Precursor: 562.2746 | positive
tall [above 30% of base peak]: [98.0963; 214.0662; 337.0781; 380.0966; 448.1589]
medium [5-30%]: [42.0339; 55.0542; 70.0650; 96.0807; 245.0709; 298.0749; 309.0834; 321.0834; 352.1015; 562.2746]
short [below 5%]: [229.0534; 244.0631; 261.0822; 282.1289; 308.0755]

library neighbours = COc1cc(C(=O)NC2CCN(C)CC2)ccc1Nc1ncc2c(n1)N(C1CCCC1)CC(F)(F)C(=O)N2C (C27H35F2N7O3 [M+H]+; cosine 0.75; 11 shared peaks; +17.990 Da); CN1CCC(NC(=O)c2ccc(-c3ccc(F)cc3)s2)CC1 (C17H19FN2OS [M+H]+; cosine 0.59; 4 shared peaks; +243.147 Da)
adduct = [M+H]+
candidate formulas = C27H34F3N7O3 (-0.4 ppm), C29H46ClF2NOS2 (-0.7 ppm), C30H33F2N7O2 (+1.7 ppm), C32H39F4NOS (-2.7 ppm), C33H32FN7O (+3.7 ppm); 154 CHNOPSFCl formulas within 5 ppm
formula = C27H34F3N7O3
rdbe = 13
class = Organoheterocyclic compounds > Pyrimidodiazepines
smiles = COc1cc(C(=O)NC2CCN(C)CC2)c(F)cc1Nc1ncc2c(n1)N(C1CCCC1)CC(F)(F)C(=O)N2C
instrument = Orbitrap ID-X, MSn scans merged into one pseudo-MS2
collision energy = merged NCE 20/40/45/60
